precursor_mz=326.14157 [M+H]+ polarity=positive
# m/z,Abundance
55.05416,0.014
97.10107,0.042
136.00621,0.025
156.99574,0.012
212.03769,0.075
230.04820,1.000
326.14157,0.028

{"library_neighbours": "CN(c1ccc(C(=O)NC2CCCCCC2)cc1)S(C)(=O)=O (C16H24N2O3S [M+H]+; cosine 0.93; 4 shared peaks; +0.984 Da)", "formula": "C16H23NO4S", "precursor_ion": "C16H24NO4S+", "fragments": "230.04820 C9H12NO4S+, 212.03769 C9H10NO3S+, 97.10107 C7H13+", "smiles": "CC1CCC(N(C)C(=O)CS(=O)(=O)c2ccc(O)cc2)CC1", "instrument": "Orbitrap ID-X", "collision_energy": "NCE 20%"}
